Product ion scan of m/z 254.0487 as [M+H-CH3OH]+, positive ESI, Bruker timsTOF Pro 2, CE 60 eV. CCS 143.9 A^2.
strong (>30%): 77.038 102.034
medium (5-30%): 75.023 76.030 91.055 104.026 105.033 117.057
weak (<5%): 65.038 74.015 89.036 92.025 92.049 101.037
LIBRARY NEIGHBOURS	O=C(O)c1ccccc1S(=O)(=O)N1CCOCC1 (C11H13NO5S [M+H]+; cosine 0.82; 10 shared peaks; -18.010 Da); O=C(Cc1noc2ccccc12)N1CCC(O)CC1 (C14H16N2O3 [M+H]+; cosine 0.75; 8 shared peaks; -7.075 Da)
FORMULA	C12H15NO5S
FRAGMENTS	105.033 C7H5O+, 104.026 C7H4O+, 92.025 C6H4O+, 91.055 C7H7+, 77.038 C6H5+, 76.030 C6H4+, 75.023 C6H3+, 74.015 C6H2+
DIAGNOSTIC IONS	105.033 = benzoyl; 77.038 = phenyl
GROUPS	ester, methoxy, sulfonamide, benzene ring, morpholine
NAME	methyl 2-(morpholine-4-sulfonyl)benzoate
SMILES	O1CCN(S(=O)(=O)c2ccccc2C(=O)OC)CC1
